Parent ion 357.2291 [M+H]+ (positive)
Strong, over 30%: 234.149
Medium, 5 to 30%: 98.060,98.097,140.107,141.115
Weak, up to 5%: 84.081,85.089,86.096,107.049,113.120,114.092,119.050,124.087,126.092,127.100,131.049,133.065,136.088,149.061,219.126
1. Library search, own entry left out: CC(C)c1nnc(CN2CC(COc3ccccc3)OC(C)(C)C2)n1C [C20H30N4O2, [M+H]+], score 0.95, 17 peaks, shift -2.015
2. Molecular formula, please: C20H28N4O2
3. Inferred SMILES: Cn1c(CN2CC(COc3ccccc3)OC(C)(C)C2)nnc1C1CC1
4. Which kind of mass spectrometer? Bruker timsTOF Pro 2
5. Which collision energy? 40 eV
6. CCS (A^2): 189.7
